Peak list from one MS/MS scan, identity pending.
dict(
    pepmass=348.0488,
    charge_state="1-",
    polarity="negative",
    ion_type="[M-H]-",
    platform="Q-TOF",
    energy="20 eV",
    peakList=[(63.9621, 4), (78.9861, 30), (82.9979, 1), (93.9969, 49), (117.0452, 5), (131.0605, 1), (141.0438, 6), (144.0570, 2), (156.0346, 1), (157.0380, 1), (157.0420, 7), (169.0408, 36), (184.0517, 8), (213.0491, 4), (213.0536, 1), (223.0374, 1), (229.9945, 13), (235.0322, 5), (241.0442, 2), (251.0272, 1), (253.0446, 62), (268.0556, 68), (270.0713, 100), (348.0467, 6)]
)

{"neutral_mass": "349.0555", "precursor_ion": "C15H14N3O3S2-", "fragments": "270.0713 C14H12N3OS-, 268.0556 C14H10N3OS-, 253.0446 C14H9N2OS-, 169.0408 C10H5N2O-, 93.9969 CH4NO2S-", "formula": "C15H15N3O3S2", "rdbe": "10", "groups": "amide; aniline nitrogen; nitrile; sulfonamide; benzene ring; thiophene", "smiles": "CS(=O)(=O)N(CC(=O)NCc1cccs1)c1cccc(C#N)c1"}
